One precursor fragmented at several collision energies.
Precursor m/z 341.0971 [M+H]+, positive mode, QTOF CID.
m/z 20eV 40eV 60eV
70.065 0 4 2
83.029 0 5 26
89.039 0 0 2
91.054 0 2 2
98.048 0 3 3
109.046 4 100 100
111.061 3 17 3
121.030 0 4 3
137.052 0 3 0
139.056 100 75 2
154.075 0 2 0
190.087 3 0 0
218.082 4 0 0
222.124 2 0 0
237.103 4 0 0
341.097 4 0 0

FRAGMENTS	111.061 C7H8F+; 109.046 C7H6F+; 83.029 C5H4F+
FORMULA	C15H17FN2O4S
SMILES	COc1ccc(F)cc1CS(=O)C(C)C(=O)Nc1cc(C)no1
